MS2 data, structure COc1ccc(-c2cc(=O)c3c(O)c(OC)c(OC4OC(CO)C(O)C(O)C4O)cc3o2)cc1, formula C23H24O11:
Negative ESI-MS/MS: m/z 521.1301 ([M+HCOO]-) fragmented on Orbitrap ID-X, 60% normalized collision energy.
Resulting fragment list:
# mass intensity label
44.9976 7 CHO2-
215.0338 2 C12H7O4-
254.0216 3
254.0576 7 C15H10O4-
269.0445 12 C15H9O5-
283.0239 34
297.0397 100 C16H9O6-
298.0475 74 C16H10O6-
299.0548 3 C16H11O6-
313.0712 20 C17H13O6-
